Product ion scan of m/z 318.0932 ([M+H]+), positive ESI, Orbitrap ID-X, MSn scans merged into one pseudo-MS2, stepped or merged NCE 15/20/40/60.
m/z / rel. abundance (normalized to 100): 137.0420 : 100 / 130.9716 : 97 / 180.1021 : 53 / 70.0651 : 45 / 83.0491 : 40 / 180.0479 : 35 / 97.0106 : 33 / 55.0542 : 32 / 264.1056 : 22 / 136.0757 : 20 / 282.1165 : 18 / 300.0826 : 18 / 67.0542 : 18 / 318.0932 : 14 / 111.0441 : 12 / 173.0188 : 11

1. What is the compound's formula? C14H20ClNO3S
2. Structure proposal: O=C(NCCCCc1ccc(Cl)s1)C(O)C1(O)CCC1
